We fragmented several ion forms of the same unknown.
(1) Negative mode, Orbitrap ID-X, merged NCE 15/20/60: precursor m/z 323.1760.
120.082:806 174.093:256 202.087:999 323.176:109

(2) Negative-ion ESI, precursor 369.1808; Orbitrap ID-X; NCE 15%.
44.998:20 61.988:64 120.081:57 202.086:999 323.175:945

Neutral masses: 324.1833 from 323.1760 as [M-H]-, 324.1826 from 369.1808 as [M+HCOO]-.
What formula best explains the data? C20H24N2O2
Fragment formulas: from the [M+HCOO]- precursor, 323.175 C20H23N2O2-; 202.086 C12H12NO2-; 120.081 C8H10N-
Compound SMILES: Cc1cc(C)cc(NC(=O)CCC(=O)Nc2cc(C)cc(C)c2)c1
